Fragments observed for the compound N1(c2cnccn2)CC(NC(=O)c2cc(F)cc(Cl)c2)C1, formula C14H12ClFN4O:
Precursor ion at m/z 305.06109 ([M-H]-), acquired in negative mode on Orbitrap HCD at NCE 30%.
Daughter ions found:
tall [30-100%]: m/z 128.99054 [C6H3ClF-] 198.01166
medium [5-30%]: m/z 41.99799 [CNO-] 94.04041 [C4H4N3-] 171.00105 171.99608 175.06181 [C8H7N4O-] 305.05972 [C14H11ClFN4O-]
